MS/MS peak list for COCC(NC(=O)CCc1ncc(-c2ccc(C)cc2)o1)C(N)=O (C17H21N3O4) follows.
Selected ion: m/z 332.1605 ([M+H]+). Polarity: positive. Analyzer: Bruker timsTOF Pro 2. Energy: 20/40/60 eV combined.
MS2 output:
91.055 (7) 115.055 (10) 117.071 (75) 119.050 (6) 131.086 (6) 172.077 (56) 214.087 (100) 283.108 (4) 287.139 (4) 300.136 (4) 315.135 (8) 332.161 (9)
CCS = 182.4
